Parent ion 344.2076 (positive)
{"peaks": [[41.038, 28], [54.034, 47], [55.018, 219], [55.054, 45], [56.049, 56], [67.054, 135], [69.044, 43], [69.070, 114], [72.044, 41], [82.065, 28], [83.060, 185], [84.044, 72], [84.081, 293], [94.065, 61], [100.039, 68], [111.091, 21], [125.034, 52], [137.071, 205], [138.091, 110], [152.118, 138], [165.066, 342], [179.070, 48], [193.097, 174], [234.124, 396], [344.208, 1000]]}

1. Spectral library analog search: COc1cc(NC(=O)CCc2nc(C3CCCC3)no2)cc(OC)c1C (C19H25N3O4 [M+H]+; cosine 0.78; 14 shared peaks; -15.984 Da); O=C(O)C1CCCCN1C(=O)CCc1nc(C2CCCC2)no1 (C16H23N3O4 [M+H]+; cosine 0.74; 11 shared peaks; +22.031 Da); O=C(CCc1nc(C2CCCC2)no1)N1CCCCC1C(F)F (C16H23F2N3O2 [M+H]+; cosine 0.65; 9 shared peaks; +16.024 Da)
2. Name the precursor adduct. [M+H]+
3. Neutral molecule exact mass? 343.2008
4. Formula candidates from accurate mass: C18H33NOS2 (-0.1 ppm), C14H30FNO7 (-0.9 ppm), C18H25N5O2 (-1.5 ppm), C15H31F2NO3S (+3.1 ppm), C11H30FN7S2 (+4.4 ppm); 16 CHNOPSFCl formulas within 5 ppm
5. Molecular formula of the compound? C18H25N5O2
6. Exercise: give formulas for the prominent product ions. 234.124 C12H16N3O2+; 193.097 C10H13N2O2+; 165.066 C8H9N2O2+; 152.118 C8H14N3+; 137.071 C7H9N2O+; 84.081 C5H10N+; 83.060 C4H7N2+; 55.018 C3H3O+
7. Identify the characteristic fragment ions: 84.081 = tetrahydropyridinium (piperidine type)
8. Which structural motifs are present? amide; piperidine; pyrazole
9. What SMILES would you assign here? O=C(CCc1nc(C2CCCC2)no1)N1CCC(n2cccn2)CC1
10. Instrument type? Orbitrap ID-X, MSn scans merged into one pseudo-MS2
11. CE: stepped or merged NCE 15/20/30/40/60
